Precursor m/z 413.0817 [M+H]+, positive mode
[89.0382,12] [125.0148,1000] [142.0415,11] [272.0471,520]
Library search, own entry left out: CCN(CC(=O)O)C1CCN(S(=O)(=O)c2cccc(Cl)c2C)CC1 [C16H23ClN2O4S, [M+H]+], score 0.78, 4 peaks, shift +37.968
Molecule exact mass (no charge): 412.0745
Formula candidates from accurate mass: C22H18Cl2N2O2 (-0.3 ppm), C13H24F3O5PS2 (-2.6 ppm), C13H21F4O6PS (+2.8 ppm), C19H22FO3PS2 (+3.0 ppm); 126 CHNOPSFCl formulas within 5 ppm
Give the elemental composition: C22H18Cl2N2O2
What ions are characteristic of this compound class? 125.0148 = chlorobenzyl
SMILES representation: c1ccc(C(=O)NCc2ccc(Cl)cc2)c(C(=O)NCc2ccc(Cl)cc2)c1
Instrument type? Orbitrap ID-X
Collision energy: NCE 15/20/60 merged
